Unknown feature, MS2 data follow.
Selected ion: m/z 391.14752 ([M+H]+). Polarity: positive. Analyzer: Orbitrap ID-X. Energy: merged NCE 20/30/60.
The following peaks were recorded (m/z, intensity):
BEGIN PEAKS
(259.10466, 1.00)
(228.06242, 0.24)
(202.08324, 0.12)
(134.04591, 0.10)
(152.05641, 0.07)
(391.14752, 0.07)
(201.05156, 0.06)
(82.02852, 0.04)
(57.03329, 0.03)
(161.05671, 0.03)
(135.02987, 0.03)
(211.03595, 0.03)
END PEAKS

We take [M+H]+, so the intact neutral weighs 391.14752 - 1.0073 = 390.1402 Da.
Even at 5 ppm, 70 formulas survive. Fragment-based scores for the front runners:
C14H24FN6O2PS -0.2 ppm, 95%
C15H18N8O5 +0.6 ppm, 100%
C15H24ClFN6OS -0.6 ppm, 95%
C16H22N8S2 -1.6 ppm, 96%
C12H19FN8O6 -2.3 ppm, 100%
Result: C15H18N8O5 (+0.6 ppm, RDBE 11). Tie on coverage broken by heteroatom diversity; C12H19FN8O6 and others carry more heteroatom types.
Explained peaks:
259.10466 C10H11N8O+, loss of an anhydropentose (C5H8O4)
228.06242 C9H6N7O+, loss of C6H13NO4
202.08324 C8H8N7+, loss of C7H11NO5
134.04591 C5H4N5+, loss of C10H15N3O5
Suggested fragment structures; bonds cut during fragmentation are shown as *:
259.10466 *n1cnc2c(N)nc(-n3cc(C(=O)NC)cn3)nc21
228.06242 *C(=O)c1cnn(-c2nc(N)c3ncn(*)c3n2)c1
202.08324 *c1cnn(-c2nc(N)c3ncn(*)c3n2)c1
134.04591 *c1nc(N)c2ncn(*)c2n1
Identified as Regadenoson (C15H18N8O5); SMILES: CNC(=O)c1cnn(-c2nc(N)c3ncn(C4OC(CO)C(O)C4O)c3n2)c1
A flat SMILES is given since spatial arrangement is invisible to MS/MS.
